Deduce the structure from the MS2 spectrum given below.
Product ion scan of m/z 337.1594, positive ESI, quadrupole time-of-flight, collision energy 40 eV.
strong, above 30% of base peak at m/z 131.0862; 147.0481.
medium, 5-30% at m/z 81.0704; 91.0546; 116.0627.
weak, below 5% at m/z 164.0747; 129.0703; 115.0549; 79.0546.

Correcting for [M+H]+, the parent compound comes out at 337.1594 - 1.0073 = 336.1521 Da.
47 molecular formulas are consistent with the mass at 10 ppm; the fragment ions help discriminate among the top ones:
C17H22ClFN4 +1.3 ppm, 100%
C17H24N2O3S +4.0 ppm, 100%
C18H17FN6 +6.7 ppm, 100%
Coverage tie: C17H24N2O3S and C18H17FN6. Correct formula C17H24N2O3S, mass error +4.0 ppm, RDBE 7.
Fragment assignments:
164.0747 C6H14NO2S+, loss of C11H11NO
147.0481 C6H11O2S+, loss of C11H14N2O
131.0862 C10H11+, loss of C7H14N2O3S
129.0703 C10H9+, loss of C7H16N2O3S
116.0627 C9H8+, loss of C8H17N2O3S
91.0546 C7H7+, loss of C10H18N2O3S; benzyl/tropylium
81.0704 C6H9+, loss of C11H16N2O3S
Candidate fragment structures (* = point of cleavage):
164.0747 *NCC1CCS(=O)(=O)CC1
147.0481 *CC1CCS(=O)(=O)CC1
131.0862 *Cc1ccc2c(c1)CCC2
129.0703 *Cc1ccc2c(c1)CCC2
Our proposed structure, O=C(NCc1ccc2c(c1)CCC2)NCC1CCS(=O)(=O)CC1, matches the formula C17H24N2O3S.
